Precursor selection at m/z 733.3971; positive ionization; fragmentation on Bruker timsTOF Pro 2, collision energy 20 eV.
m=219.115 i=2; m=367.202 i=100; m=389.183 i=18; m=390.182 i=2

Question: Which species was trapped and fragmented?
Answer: [2M+H]+
Question: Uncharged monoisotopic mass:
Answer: 366.1943
Question: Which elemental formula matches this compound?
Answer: C22H26N2O3
Question: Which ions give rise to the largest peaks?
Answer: 367.202 C22H27N2O3+
Question: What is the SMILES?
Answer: CCC(c1cccc(OC)c1)N(C)C(=O)c1ccc2c(c1)CCCC(=O)N2
